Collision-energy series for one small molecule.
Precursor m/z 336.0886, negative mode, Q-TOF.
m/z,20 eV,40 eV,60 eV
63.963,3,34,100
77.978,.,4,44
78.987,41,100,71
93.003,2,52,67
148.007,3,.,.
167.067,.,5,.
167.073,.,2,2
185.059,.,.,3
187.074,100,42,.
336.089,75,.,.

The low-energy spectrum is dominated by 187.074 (C10H10F3-), the high-energy spectrum by 63.963 (O2S-).
Adduct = [M-H]-
Formula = C14H18F3NO3S
Smiles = CC(C)(C(=O)NCCS(C)(=O)=O)c1cccc(C(F)(F)F)c1
